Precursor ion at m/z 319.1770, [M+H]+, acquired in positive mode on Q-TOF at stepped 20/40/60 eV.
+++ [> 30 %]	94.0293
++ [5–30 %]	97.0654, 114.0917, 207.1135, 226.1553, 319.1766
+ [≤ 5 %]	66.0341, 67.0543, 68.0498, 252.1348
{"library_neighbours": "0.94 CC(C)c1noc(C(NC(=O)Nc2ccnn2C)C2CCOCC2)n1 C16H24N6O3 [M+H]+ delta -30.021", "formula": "C16H22N4O3", "fragments": "226.1553 C11H20N3O2+, 207.1135 C11H15N2O2+, 114.0917 C6H12NO+, 97.0654 C6H9O+, 94.0293 C5H4NO+, 66.0341 C4H4N+", "groups": "amide", "smiles": "CC(C)c1noc(C(NC(=O)c2ccc[nH]2)C2CCOCC2)n1", "name": "N-[(oxan-4-yl)[3-(propan-2-yl)-1,2,4-oxadiazol-5-yl]methyl]-1H-pyrrole-2-carboxamide"}
